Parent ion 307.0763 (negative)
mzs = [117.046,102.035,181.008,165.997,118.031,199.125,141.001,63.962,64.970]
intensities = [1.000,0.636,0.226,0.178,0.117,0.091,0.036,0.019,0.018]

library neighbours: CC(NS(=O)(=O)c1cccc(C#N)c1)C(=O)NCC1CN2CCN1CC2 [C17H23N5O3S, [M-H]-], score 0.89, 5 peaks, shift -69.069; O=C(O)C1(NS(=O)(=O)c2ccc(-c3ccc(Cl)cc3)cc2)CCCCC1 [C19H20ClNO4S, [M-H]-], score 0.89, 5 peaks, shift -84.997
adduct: [M-H]-
formula: C14H16N2O4S
fragments: 181.008 C7H5N2O2S-; 165.997 C7H4NO2S-; 102.035 C7H4N-
groups: carboxylic acid, nitrile, sulfonamide, benzene ring, pyrrolidine
smiles: N#Cc1ccccc1S(=O)(=O)N1CCCC1CCC(=O)O
name: 3-[1-(2-cyanobenzenesulfonyl)pyrrolidin-2-yl]propanoic acid
instrument: Bruker timsTOF Pro 2
collision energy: 40 eV
ccs: 167.8
